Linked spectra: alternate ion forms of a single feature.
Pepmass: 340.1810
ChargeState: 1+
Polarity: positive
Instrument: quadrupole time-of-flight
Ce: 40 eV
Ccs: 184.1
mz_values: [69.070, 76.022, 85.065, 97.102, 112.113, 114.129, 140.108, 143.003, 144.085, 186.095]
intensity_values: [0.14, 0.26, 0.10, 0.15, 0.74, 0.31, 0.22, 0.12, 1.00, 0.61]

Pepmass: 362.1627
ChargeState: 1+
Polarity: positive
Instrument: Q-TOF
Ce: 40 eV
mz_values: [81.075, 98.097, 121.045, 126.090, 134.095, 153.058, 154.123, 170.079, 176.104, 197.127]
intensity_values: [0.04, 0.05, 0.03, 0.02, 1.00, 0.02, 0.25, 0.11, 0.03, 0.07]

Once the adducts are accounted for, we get 339.1737 from 340.1810 as [M+H]+, 339.1735 from 362.1627 as [M+Na]+.
Which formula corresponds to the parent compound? C15H25N5O2S. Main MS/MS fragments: from the [M+Na]+ precursor, 176.104 C9H15NNaO+; 154.123 C9H16NO+; 134.095 C7H13NNa+; 98.097 C6H12N+. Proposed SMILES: CC1CCCC(C)N1C(=O)CSc1nnnn1C1CCOCC1.
